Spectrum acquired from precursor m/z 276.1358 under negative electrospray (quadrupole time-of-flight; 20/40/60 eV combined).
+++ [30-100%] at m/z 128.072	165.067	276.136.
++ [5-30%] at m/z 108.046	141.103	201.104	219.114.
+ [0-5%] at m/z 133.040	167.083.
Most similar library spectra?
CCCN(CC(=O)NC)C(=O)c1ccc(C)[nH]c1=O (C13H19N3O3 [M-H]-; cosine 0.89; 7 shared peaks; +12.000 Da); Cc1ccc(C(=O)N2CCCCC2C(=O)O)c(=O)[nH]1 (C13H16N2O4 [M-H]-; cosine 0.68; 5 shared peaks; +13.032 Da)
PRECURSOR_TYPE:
[M-H]-
Neutral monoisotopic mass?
277.1426
Which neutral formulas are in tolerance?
C14H19N3O3 (+1.6 ppm), C11H20FN3O4 (-2.6 ppm), C9H20ClN7O (+4.7 ppm), C8H20N7O2P (+5.3 ppm), C14H22ClF2N (+7.9 ppm); 11 CHNOPSFCl formulas within 10 ppm
Best-fit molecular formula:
C14H19N3O3
The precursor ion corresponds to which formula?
C14H18N3O3-
Fragment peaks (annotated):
219.114 C12H15N2O2-; 201.104 C12H13N2O-; 167.083 C8H11N2O2-; 165.067 C8H9N2O2-; 141.103 C7H13N2O-; 133.040 C7H5N2O-; 108.046 C6H6NO-
Which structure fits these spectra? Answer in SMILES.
N1(C(=O)c2ccc(C)[nH]c2=O)CCCCC1C(=O)NC
